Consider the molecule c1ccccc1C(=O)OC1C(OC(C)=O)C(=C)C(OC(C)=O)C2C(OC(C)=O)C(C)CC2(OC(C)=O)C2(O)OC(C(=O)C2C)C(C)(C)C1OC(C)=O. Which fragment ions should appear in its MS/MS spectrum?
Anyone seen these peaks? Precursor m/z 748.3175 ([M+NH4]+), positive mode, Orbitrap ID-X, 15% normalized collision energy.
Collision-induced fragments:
less abundant (5-30%):
105.033 [C7H5O+] 281.154 309.149 387.180 429.191 447.199 489.214 [C26H33O9+] 491.204 549.233 [C28H37O11+]
abundant (>30%):
327.159 369.170 611.249 [C33H39O11+] 671.269 [C35H43O13+]
